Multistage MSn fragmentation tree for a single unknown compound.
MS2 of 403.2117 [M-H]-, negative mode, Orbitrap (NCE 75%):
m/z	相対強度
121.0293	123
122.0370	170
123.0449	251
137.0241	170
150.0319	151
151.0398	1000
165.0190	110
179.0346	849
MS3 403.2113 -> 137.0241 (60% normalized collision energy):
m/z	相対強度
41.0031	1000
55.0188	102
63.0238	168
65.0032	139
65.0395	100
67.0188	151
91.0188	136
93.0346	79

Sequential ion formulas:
C23H31O6- -(C16H26O3)-> C7H5O3-
{"formula": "C23H32O6", "class": "Organoheterocyclic compounds / Benzofurans", "smiles": "OCc1cc(O)c2c(c1C=O)OC1(C2)C(C)CCC2C(C)(C)C(O)C(O)CC21C", "name": "Mer NF5003B"}
